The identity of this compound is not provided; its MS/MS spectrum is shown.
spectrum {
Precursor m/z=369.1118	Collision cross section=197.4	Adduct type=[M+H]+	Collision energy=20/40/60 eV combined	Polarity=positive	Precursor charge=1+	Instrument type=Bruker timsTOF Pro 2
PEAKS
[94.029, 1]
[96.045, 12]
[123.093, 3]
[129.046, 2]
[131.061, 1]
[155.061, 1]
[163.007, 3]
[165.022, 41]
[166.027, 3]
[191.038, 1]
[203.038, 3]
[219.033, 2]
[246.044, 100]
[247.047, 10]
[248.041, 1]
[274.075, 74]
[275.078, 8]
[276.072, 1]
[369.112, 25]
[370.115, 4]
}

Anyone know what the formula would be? C19H17ClN4O2. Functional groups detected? amide; lactam; nitrile; benzene ring; pyridine; aryl chloride. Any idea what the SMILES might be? C(=O)(C1CC(=O)N(c2ccc(C#N)c(Cl)c2)C1)N(CC)c1ccncc1.
